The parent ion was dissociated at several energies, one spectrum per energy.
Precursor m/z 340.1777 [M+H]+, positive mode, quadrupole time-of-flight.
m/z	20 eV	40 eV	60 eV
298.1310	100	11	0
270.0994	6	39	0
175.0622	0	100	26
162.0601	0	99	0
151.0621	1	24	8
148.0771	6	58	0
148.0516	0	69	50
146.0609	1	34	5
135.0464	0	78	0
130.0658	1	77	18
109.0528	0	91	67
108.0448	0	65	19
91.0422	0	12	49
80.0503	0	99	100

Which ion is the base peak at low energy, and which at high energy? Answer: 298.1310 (C15H16N5O2+) and 80.0503 (C5H6N+), respectively.
FORMULA	C18H21N5O2
SMILES	C1CC1N(Cc1ccnc(OC(C)C)c1)c1ncnc2onc(C)c12
